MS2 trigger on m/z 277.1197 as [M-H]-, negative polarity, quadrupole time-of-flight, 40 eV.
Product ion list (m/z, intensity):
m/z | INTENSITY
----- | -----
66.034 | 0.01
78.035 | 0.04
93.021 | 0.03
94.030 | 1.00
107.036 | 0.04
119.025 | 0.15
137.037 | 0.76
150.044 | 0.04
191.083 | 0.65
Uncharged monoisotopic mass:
278.1267
Which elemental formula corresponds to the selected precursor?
C14H17N2O4-
Major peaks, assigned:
191.083 C10H11N2O2-, 137.037 C6H5N2O2-, 94.030 C5H4NO-
How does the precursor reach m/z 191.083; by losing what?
C4H6O2
Give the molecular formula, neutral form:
C14H18N2O4
Putative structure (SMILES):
CC(C)Oc1cccnc1C(=O)N1CCC(C(=O)O)C1
